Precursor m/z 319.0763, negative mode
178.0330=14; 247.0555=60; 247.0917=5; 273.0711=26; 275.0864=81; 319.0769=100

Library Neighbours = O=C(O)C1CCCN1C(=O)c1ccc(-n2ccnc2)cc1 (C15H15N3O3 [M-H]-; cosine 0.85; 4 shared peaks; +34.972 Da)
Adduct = [M-H]-
Formula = C15H16N2O4S
Fragments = 275.0864 C14H15N2O2S-; 273.0711 C14H13N2O2S-; 247.0917 C13H15N2OS-; 247.0555 C12H11N2O2S-; 178.0330 C9H8NOS-
Smiles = O=C1CCSc2ccc(C(=O)N3CCCC3C(=O)O)cc2N1
Instrument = Bruker timsTOF Pro 2
Collision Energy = 20 eV
Ccs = 175.7
